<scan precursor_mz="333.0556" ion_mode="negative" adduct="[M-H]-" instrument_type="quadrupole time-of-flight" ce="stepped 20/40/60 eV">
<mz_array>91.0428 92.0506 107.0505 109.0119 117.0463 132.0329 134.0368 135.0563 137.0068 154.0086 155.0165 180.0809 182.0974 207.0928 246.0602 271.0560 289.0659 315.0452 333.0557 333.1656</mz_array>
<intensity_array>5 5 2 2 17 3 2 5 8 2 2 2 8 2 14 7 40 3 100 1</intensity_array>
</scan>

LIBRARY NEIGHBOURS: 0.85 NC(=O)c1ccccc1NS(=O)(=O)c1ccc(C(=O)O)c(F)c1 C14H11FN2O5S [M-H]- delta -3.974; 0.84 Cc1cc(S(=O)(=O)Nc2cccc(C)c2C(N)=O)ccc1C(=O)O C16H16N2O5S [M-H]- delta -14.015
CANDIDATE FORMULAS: C15H14N2O5S (+1.6 ppm), C10H12ClF5N4O (+2.7 ppm), C13H17ClFN2O3P (-6.2 ppm), C9H14ClF3N4O4 (-8.1 ppm); 101 CHNOPSFCl formulas within 10 ppm
FORMULA: C15H14N2O5S
PRECURSOR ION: C15H13N2O5S-
FRAGMENTS: 289.0659 C14H13N2O3S-; 246.0602 C13H12NO2S-; 117.0463 C7H5N2-
RDBE: 10
SMILES: c1cccc(C(N)=O)c1NS(=O)(=O)c1cc(C(=O)O)ccc1C
NAME: 3-[(2-carbamoylphenyl)sulfamoyl]-4-methylbenzoic acid
